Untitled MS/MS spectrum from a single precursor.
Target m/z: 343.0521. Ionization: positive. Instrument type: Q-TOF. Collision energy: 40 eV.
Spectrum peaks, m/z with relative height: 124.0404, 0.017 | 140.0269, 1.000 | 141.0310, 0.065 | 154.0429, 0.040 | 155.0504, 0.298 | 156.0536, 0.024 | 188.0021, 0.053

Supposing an [M+H]+ ion, M works out to 343.0521 - 1.0073 = 342.0448 Da.
At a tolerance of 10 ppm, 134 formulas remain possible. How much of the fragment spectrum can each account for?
C11H10N4O9 +0.1 ppm, 100%
C17H8F2N2O4 -1.1 ppm, 100%
C14H15ClN2O4S +2.1 ppm, 100%
C14H15ClN2O4S and C11H10N4O9 tie on the fragments. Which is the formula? C14H15ClN2O4S (+2.1 ppm, RDBE 8).
How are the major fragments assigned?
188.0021 C6H6NO4S+, loss of C8H10ClN
154.0429 C8H9ClN+, loss of C6H7NO4S
140.0269 C7H7ClN+, loss of C7H9NO4S
Structural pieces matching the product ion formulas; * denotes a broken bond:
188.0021 *S(=O)(=O)c1cc(C(=O)O)n(C)c1
154.0429 *N(CC)c1ccccc1Cl
140.0269 *CN(*)c1ccccc1Cl
Structure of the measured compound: 4-[(2-chlorophenyl)(ethyl)sulfamoyl]-1-methyl-1H-pyrrole-2-carboxylic acid, C14H15ClN2O4S, CCN(c1ccccc1Cl)S(=O)(=O)c1cc(C(=O)O)n(C)c1.
